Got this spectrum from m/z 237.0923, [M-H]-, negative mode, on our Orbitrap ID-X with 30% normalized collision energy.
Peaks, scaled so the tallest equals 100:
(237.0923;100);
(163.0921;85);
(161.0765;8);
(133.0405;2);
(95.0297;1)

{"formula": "C13H15FO3", "smiles": "O=C(O)C1(Cc2ccc(F)cc2)CCOCC1"}
